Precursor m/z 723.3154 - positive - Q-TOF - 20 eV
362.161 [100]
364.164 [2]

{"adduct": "[2M+H]+", "formula": "C20H19N5O2"}
